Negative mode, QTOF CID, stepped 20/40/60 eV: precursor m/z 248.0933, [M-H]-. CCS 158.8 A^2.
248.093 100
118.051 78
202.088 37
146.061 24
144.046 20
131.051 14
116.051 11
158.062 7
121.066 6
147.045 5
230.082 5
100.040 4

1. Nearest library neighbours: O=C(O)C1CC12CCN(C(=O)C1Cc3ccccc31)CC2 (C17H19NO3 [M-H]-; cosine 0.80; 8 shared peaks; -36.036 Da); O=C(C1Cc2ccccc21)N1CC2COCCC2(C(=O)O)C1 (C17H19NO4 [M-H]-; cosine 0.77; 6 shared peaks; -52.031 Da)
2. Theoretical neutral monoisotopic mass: 249.1001
3. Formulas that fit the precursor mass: C13H15NO4 (+1.9 ppm), C11H17F2NOS (+2.7 ppm), C8H16ClN5O2 (+5.3 ppm), C11H12FN5O (-8.1 ppm); 10 CHNOPSFCl formulas within 10 ppm
4. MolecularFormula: C13H15NO4
5. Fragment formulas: 230.082 C13H12NO3-, 202.088 C12H12NO2-, 158.062 C10H8NO-, 146.061 C9H8NO-, 144.046 C9H6NO-, 131.051 C9H7O-, 118.051 C4H8NO3-, 116.051 C8H6N-
6. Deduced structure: CC(O)(CNC(=O)C1Cc2ccccc21)C(=O)O
